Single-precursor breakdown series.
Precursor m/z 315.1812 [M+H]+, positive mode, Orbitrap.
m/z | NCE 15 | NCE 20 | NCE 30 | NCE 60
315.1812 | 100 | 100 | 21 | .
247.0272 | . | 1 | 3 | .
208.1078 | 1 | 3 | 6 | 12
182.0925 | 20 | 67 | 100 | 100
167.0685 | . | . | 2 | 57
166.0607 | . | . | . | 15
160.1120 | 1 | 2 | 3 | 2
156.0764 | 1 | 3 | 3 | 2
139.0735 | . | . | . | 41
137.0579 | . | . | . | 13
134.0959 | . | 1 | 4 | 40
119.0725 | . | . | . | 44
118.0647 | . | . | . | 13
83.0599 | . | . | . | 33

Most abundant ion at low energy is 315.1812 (C17H23N4O2+); at high energy it is 182.0925 (C8H12N3O2+).
Q: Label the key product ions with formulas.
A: 208.1078 C10H14N3O2+; 182.0925 C8H12N3O2+; 167.0685 C7H9N3O2+; 166.0607 C7H8N3O2+; 139.0735 C6H9N3O+; 137.0579 C6H7N3O+; 134.0959 C9H12N+; 119.0725 C8H9N+
Q: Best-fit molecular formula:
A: C17H22N4O2
Q: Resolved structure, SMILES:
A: COc1cc(OC)nc(N2CCN(c3cccc(C)c3)CC2)n1
